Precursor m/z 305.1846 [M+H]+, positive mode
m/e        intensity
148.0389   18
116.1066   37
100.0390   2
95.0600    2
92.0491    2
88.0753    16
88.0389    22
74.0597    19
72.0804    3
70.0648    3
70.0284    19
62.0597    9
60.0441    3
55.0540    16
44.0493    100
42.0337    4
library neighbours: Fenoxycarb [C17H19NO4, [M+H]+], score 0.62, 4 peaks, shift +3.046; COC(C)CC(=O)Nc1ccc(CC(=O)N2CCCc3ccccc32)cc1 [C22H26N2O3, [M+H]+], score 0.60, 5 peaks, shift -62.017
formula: C17H24N2O3
fragments: 116.1066 C6H14NO+, 88.0389 C3H6NO2+, 74.0597 C3H8NO+, 70.0284 C3H4NO+, 44.0493 C2H6N+
smiles: CC1CCOCCN1C(=O)Nc1cccc2c1OC(C)(C)C2
instrument: Orbitrap ID-X
collision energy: 60% (normalized)
